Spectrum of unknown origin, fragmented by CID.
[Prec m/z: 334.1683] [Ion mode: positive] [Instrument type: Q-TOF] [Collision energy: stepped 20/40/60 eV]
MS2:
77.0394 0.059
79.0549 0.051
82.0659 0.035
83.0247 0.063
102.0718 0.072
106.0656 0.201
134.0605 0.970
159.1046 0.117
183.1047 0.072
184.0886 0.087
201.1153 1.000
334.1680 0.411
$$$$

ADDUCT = [M+H]+
FORMULA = C16H20FN5O2
SMILES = Cc1ccc(CC(=O)NCC2CC(F)CN2c2nnc(C)o2)cn1
